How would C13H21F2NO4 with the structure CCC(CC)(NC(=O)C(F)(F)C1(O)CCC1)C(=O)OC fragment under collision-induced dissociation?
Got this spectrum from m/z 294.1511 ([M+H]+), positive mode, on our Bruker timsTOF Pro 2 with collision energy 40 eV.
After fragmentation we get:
strong (>30%): 216.120 [C11H16F2NO+] 141.072 105.052 [C5H7F2+] 103.036 [C5H5F2+] 148.058 [C6H8F2NO+] 112.076 [C6H10NO+] 85.046 [C5H6F+] 128.051 [C6H7FNO+]
medium (5-30%): 234.131 [C11H18F2NO2+] 188.125 [C10H16F2N+] 83.030 93.070 77.021 [C3H3F2+] 168.119 [C10H15FN+] 161.077 86.097 [C5H12N+] 91.055 100.056 [C5H7FN+] 101.040 [C5H6FO+] 77.039 [C6H5+]
